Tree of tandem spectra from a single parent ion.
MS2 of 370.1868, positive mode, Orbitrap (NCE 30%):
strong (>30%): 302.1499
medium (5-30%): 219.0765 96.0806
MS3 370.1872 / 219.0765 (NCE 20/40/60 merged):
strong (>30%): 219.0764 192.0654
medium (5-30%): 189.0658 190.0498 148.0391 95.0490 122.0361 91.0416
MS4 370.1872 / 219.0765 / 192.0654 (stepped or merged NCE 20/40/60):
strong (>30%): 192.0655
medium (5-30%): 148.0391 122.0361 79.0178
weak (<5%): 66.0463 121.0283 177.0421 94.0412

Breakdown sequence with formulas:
C19H24N5O3+, minus C8H13N3 gives C11H11N2O3+, minus CHN gives C10H10NO3+
Q: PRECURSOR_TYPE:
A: [M+H]+
Q: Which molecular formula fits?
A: C19H23N5O3
Q: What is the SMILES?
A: n1c(CN2CCCC(n3ccnc3)C2)[nH]c(=O)c2cc(OC)c(OC)cc12
